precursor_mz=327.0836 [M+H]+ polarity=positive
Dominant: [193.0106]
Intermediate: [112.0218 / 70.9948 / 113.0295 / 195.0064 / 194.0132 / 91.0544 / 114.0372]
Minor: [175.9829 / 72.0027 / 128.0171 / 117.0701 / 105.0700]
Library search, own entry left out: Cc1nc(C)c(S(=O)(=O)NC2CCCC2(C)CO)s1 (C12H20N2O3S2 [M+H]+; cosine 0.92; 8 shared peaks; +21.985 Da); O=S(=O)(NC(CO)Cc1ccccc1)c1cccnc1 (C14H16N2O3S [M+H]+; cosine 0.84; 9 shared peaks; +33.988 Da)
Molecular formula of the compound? C14H18N2O3S2
In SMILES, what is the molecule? Cc1nc(C)c(S(=O)(=O)NC(CO)Cc2ccccc2)s1
Instrument: Bruker timsTOF Pro 2
CE: 40 eV
Collision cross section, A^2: 167.0
